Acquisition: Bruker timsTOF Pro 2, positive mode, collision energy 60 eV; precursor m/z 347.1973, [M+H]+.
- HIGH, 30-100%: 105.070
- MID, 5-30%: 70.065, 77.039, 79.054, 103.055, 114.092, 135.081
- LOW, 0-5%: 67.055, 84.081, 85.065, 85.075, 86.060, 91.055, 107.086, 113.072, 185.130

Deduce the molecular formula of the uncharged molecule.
C19H26N2O4
MS2 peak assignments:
105.070 C8H9+, 79.054 C6H7+, 77.039 C6H5+
Predicted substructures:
amide; lactam; methoxy; benzene ring
Predicted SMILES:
COc1ccc(C)cc1CC(=O)NC1CCN(C2CCOCC2)C1=O
